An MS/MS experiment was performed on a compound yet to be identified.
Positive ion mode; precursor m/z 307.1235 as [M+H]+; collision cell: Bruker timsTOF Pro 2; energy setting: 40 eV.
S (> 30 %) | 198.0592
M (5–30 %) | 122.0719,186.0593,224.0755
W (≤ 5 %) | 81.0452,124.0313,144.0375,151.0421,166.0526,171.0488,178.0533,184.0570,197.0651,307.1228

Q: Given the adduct [M+H]+, what is the neutral mass? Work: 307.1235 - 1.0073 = 306.1162 Da.
Candidates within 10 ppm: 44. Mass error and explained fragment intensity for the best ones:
C9H13F3N8O -0.7 ppm, 100%
C19H15FN2O -2.0 ppm, 100%
C12H12F2N8 +3.0 ppm, 100%
C16H16F2N2O2 -5.8 ppm, 100%
C11H14N8O3 -8.7 ppm, 99%
On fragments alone C12H12F2N8 and C9H13F3N8O are a draw. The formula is C12H12F2N8 (+3.0 ppm, RDBE 10).
Fragment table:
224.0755 C9H8F2N5+, loss of C3H5N3
198.0592 C7H6F2N5+, loss of C5H7N3
186.0593 C6H6F2N5+, loss of C6H7N3
122.0719 C6H8N3+, loss of C6H5F2N5
Proposed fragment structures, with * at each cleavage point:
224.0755 *C1CN(c2cc(C(F)F)nc3ncnn23)C1
186.0593 *N(*)c1cc(C(F)F)nc2ncnn12
122.0719 *CC(C*)c1n[nH]c(C)n1
Structure: Cc1nc(C2CN(c3cc(C(F)F)nc4ncnn34)C2)n[nH]1 (C12H12F2N8).
